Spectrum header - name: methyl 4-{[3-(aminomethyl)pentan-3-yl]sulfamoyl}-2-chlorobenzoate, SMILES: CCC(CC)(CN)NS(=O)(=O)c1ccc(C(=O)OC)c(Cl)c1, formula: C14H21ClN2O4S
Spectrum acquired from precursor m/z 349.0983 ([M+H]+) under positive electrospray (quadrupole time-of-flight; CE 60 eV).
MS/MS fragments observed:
≤ 5 %: [70.067, 72.082 [C4H10N+], 152.974 [C7H2ClO2+]]
5–30 %: [71.074 [C4H9N+], 83.086 [C6H11+], 136.979 [C7H2ClO+], 153.982 [C7H3ClO2+]]
> 30 %: [100.113 [C6H14N+]]
Collision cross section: 185.5
